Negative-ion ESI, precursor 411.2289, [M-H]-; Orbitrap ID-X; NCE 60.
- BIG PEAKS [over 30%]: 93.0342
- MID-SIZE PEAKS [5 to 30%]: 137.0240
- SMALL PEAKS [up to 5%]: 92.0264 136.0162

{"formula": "C24H32N2O4", "smiles": "C1C2CC3CC(C2)CC1(NC(=O)NC1CCC(Oc2ccc(C(=O)O)cc2)CC1)C3", "name": "trans-AUCB"}
